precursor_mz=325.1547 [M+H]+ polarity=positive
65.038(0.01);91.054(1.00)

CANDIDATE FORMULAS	C19H20N2O3 (+0.1 ppm), C10H22FN6O3P (-0.2 ppm), C16H27ClF2S (-4.9 ppm); 21 CHNOPSFCl formulas within 5 ppm
FORMULA	C19H20N2O3
CLASS	Benzopyrazoles / Indazoles
SMILES	CC(C)(OCc1nn(Cc2ccccc2)c2ccccc12)C(=O)O
NAME	Bindarit
INSTRUMENT	Orbitrap ID-X
COLLISION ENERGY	60% (normalized)
